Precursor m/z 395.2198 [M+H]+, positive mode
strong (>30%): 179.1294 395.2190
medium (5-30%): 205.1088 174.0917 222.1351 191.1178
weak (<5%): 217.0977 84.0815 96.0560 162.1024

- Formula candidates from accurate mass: C21H26N6O2 (+2.0 ppm), C21H34N2OS2 (+3.2 ppm), C18H30ClF3N4 (+3.6 ppm), C15H30F4N2O5 (+8.7 ppm); 66 CHNOPSFCl formulas within 10 ppm
- Which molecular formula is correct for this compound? C21H26N6O2
- Assign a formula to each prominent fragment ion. 222.1351 C10H16N5O+; 217.0977 C12H13N2O2+; 205.1088 C10H13N4O+; 191.1178 C11H15N2O+; 179.1294 C9H15N4+; 174.0917 C11H12NO+
- Which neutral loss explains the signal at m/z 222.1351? C11H11NO
- Peaks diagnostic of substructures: 84.0815 = tetrahydropyridinium (piperidine type)
- SMILES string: COc1cccc2[nH]cc(CCNC(=O)N3CCC(Nc4cccnn4)CC3)c12
- Which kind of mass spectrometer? Bruker timsTOF Pro 2
- Collision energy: 20 eV
- Collision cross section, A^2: 183.6
